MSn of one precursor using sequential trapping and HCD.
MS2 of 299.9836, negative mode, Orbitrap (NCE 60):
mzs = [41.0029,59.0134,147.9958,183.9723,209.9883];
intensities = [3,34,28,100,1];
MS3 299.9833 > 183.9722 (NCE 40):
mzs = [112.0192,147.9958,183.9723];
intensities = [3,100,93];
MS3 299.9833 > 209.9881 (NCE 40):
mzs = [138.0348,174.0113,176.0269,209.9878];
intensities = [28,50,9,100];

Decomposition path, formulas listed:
C12H8Cl2NO4- -(C4H4O4)-> C8H4Cl2N-
C12H8Cl2NO4- -(C2H2O4)-> C10H6Cl2N-
Ionization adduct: [M-H]-. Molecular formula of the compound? C12H9Cl2NO4. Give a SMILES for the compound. O=C(O)CCc1c(C(=O)O)[nH]c2cc(Cl)cc(Cl)c12.
